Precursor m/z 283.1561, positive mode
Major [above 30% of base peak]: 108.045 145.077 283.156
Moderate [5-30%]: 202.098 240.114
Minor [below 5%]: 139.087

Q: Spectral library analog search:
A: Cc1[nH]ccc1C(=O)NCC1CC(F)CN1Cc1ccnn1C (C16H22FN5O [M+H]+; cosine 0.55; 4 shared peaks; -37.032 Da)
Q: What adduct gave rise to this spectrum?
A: [M+H]+
Q: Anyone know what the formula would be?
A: C16H18N4O
Q: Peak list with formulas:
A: 202.098 C11H12N3O+, 145.077 C9H9N2+, 108.045 C6H6NO+
Q: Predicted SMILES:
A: CN(CCc1nc2ccccc2[nH]1)C(=O)c1cccn1C
Q: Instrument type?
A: Bruker timsTOF Pro 2
Q: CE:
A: 20 eV
Q: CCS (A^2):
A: 166.6
